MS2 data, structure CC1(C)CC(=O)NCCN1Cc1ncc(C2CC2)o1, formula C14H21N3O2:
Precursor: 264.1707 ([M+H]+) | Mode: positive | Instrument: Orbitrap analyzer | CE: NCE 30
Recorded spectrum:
'67.0541': 16 | '83.0490': 4 | '86.0599': 8 | '99.0552': 4 | '110.0599': 2 | '113.1072': 3 | '122.0599': 100 | '126.0912': 48 | '155.1178': 19 | '165.1024': 2 | '179.1180': 5 | '207.1130': 3 | '222.1602': 5 | '246.1603': 3 | '264.1708': 3
